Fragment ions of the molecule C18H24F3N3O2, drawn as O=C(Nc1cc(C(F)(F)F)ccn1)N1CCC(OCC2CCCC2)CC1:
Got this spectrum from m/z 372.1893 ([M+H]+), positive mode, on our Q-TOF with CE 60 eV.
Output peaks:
82.0658 (0.021)[C5H8N+] 83.0860 (0.040)[C6H11+] 84.0819 (0.330)[C5H10N+] 126.0158 (0.123) 128.0709 (0.024)[C6H10NO2+] 146.0219 (1.000)[C6H3F3N+] 164.0327 (0.071) 189.0277 (0.868)[C7H4F3N2O+]
